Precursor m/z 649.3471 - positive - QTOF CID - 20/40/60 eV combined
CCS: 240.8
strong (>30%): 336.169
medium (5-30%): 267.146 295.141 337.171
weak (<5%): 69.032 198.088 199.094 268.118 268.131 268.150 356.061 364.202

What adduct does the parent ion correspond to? [2M+Na]+
Neutral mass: 313.1790
Assigned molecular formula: C18H23N3O2
Annotate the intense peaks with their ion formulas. 336.169 C18H23N3NaO2+
Degree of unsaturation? 9
Deduced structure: CCN(CCc1ccccc1)C(=O)Nc1c(C)noc1C1CC1
